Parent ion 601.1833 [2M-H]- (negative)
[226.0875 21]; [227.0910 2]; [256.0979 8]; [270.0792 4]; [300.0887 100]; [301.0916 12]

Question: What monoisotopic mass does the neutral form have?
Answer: 301.0950
Question: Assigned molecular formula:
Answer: C16H15NO5
Question: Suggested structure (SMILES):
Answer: O=C(Nc1ccc(C2CC2C(=O)O)cc1)c1coc(CO)c1
Question: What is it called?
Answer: rac-(1R,2R)-2-{4-[5-(hydroxymethyl)furan-3-amido]phenyl}cyclopropane-1-carboxylic acid
Question: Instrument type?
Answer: Bruker timsTOF Pro 2
Question: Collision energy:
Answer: 40 eV
Question: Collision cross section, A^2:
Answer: 230.4
